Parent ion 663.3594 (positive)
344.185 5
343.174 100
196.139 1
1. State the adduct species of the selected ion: [2M+Na]+
2. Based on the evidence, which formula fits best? C16H24N4O3
3. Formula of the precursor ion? C32H48N8NaO6+
4. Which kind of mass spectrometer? Bruker timsTOF Pro 2
5. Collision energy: 60 eV
6. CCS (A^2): 260.9
